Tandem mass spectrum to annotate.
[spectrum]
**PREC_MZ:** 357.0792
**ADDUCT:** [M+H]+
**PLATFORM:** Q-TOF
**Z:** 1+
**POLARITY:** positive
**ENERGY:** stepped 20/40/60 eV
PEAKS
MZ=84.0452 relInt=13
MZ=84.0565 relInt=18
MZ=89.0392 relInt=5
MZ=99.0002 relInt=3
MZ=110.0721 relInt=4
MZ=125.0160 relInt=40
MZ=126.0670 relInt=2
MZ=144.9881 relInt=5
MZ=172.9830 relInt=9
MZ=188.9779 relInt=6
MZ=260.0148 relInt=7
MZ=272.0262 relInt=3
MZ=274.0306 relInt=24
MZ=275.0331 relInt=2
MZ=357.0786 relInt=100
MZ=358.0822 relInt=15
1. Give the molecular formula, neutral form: C14H17ClN4O3S
2. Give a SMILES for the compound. Cc1cccc(Cl)c1S(=O)(=O)N1CCOCC1c1ncnn1C
